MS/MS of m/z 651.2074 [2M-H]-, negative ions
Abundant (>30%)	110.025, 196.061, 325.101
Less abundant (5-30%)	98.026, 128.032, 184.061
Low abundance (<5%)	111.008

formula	C15H16F2N2O4
rdbe	8
smiles	O=C(NCCCC(=O)O)C1CC(=O)N(c2cc(F)cc(F)c2)C1
instrument	Bruker timsTOF Pro 2
collision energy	stepped 20/40/60 eV
ccs	241.9
